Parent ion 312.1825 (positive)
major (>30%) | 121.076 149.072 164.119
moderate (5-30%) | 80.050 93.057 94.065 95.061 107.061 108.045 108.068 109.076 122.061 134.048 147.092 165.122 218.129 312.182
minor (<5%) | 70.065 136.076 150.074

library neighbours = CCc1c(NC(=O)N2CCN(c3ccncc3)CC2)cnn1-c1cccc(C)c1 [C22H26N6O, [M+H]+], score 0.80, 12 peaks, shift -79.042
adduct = [M+H]+
neutral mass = 311.1746
candidate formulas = C17H21N5O (+2.0 ppm), C15H26N3O2P (-3.3 ppm), C13H29NO5S (-4.6 ppm), C12H27FN3O3P (-7.0 ppm), C11H26ClN5O3 (+9.0 ppm); 21 CHNOPSFCl formulas within 10 ppm
formula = C17H21N5O
groups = amide; pyridine; piperazine; pyrazole
smiles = Cn1cc(C2CC2C(=O)N2CCN(c3ccncc3)CC2)cn1
name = 1-[2-(1-methyl-1H-pyrazol-4-yl)cyclopropanecarbonyl]-4-(pyridin-4-yl)piperazine
instrument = Bruker timsTOF Pro 2
collision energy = 40 eV
ccs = 180.8
